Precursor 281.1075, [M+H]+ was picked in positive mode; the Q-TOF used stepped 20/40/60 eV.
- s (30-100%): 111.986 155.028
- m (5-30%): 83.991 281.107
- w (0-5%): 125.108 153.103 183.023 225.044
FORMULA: C12H16N4O2S
SMILES: n1cscc1C(=O)NC(C)c1nc(C(C)(C)C)no1
